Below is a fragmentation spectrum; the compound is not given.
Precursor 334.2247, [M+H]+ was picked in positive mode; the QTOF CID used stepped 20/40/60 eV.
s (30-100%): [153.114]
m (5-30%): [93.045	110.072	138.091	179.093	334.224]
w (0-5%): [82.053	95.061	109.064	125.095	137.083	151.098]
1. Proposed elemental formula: C17H27N5O2
2. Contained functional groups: aniline nitrogen; urea
3. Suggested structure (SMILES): Cc1cc(NC(=O)NC(C2CC2)C2CCCCO2)c(N(C)C)nn1
